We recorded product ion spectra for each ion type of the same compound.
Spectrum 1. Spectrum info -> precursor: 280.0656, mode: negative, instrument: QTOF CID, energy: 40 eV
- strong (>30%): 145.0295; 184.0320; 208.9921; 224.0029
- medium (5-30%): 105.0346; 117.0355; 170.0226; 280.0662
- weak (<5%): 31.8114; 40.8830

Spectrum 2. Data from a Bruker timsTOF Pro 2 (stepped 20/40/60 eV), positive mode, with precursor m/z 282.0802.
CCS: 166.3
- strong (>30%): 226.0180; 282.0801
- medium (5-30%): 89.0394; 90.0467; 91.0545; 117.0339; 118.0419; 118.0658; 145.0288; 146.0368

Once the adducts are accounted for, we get 281.0729 from 280.0656 as [M-H]-, 281.0729 from 282.0802 as [M+H]+.
1. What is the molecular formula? C13H15NO4S
2. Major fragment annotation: from the [M-H]- precursor, 224.0029 C9H6NO4S-, 208.9921 C9H5O4S-, 145.0295 C9H5O2-, 117.0355 C8H5O-
3. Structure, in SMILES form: CC(C)(C)NS(=O)(=O)c1ccc2oc(=O)ccc2c1
